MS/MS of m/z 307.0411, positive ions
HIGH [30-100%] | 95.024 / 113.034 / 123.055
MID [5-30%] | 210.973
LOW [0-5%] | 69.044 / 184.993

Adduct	[M+H]+
Candidate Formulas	C11H4F6N4 (-0.6 ppm), C13H11ClN4OS (-1.3 ppm), C10H6N6O6 (-3.5 ppm); 42 CHNOPSFCl formulas within 5 ppm
Formula	C13H11ClN4OS
Fragments	210.973 C8H4ClN2OS+, 123.055 C6H7N2O+, 95.024 C4H3N2O+
Rdbe	10
Smiles	CCn1nccc1C(=O)Nc1nc2c(Cl)cccc2s1
Instrument	Orbitrap ID-X
Collision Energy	NCE 60
